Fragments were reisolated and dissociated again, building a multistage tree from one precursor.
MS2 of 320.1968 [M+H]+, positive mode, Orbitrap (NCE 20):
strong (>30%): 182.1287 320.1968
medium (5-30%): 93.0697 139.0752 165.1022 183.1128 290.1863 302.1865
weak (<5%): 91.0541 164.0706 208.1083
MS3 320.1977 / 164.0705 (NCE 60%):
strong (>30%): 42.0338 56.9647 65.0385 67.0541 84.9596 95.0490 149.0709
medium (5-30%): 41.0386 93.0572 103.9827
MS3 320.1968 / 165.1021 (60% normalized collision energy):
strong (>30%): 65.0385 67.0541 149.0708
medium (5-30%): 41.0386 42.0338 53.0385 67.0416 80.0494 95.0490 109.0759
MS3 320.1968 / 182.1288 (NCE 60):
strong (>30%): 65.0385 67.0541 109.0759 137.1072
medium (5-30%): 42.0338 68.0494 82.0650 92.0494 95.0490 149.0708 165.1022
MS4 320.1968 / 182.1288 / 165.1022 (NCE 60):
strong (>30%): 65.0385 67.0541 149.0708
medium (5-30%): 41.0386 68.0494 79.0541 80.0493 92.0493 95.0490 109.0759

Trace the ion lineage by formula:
C17H26N3O3+, minus C8H13NO2 gives C9H13N2O+
C17H26N3O3+, minus C8H10O2 gives C9H16N3O+, minus H3N gives C9H13N2O+
1. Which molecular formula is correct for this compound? C17H25N3O3
2. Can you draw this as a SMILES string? CCc1n[nH]c(=O)c(CNC(=O)C2CC23CCOCC3)c1CC
